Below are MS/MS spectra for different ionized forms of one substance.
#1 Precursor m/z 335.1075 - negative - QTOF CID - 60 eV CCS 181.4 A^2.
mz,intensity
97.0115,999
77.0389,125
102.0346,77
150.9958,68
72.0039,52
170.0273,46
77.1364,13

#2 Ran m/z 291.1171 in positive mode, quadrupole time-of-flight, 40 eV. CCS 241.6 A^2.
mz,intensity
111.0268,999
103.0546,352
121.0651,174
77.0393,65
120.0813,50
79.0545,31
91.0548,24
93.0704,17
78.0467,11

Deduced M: 290.1093 from 335.1075 as [M+HCOO]-, 290.1098 from 291.1171 as [M+H]+.
What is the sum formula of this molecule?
C15H18N2O2S
Dominant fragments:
from the [M+HCOO]- precursor, 150.9958 C6H3N2OS-; 102.0346 C7H4N-; 97.0115 C5H5S-; 77.0389 C6H5-
Top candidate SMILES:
Cc1ccsc1CNC(=O)NC(CO)c1ccccc1
